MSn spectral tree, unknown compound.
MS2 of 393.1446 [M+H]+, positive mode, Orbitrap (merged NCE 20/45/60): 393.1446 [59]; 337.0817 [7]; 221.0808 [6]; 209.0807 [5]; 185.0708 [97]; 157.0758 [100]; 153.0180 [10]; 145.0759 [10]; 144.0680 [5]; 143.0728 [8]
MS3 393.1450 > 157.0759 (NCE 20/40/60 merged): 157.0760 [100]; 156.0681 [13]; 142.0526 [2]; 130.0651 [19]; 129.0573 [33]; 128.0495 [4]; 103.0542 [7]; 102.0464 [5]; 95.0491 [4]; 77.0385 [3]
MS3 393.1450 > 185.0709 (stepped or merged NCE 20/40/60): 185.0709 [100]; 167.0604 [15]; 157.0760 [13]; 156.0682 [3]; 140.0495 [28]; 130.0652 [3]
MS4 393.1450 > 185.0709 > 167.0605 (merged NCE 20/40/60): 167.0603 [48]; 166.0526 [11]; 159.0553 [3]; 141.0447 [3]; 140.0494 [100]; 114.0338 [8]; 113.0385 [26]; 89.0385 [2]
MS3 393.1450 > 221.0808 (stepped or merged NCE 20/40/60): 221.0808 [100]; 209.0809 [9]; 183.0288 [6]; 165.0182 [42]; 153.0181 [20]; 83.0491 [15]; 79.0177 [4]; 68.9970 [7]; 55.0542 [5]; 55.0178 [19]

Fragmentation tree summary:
C22H21N2O5+ -(C12H12O5)-> C10H9N2+
C22H21N2O5+ -(C11H12O4)-> C11H9N2O+ -(H2O)-> C11H7N2+
C22H21N2O5+ -(C10H8N2O)-> C12H13O4+
Which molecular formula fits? C22H20N2O5. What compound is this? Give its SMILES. c1ccc2c(NC(=O)COc3cc(O)c4c(c3)OC(C)(C)CC4=O)cccc2n1. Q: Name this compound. 2-[(5-hydroxy-2,2-dimethyl-4-oxo-3,4-dihydro-2H-chromen-7-yl)oxy]-N-(5-quinolinyl)acetamide.
